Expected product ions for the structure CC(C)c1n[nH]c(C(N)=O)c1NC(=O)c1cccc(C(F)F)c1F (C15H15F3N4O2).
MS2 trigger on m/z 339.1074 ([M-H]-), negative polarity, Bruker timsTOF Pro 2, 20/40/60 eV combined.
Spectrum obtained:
{105.0145|0.045 [C7H2F-] 125.0210|0.215 [C7H3F2-] 145.0274|0.103 [C7H4F3-] 149.0833|0.053 [C7H9N4-] 150.0676|0.352 [C7H8N3O-] 175.0628|0.028 [C8H7N4O-] 187.0316|0.068 193.0282|0.032 193.0734|0.428 [C8H9N4O2-] 207.0373|0.038 276.0958|0.096 [C14H12F2N3O-] 296.1017|0.088 [C14H13F3N3O-] 299.0950|0.051 [C15H12FN4O2-] 319.1016|0.233 [C15H13F2N4O2-] 321.0973|0.096 [C15H12F3N4O-] 339.1075|1.000 [C15H14F3N4O2-]}
Collision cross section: 175.5
